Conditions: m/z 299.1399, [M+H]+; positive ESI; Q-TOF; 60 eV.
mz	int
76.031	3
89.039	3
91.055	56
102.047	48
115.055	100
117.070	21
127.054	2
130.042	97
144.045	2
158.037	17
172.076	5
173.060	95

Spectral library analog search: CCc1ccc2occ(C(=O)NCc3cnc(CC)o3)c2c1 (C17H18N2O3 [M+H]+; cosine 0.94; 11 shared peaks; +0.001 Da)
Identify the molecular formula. C17H18N2O3
Interpreted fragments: 173.060 C11H9O2+; 130.042 C9H6O+; 115.055 C9H7+; 102.047 C8H6+; 91.055 C7H7+
Top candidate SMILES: CCc1ccc2occ(C(=O)NCc3oc(C)nc3C)c2c1
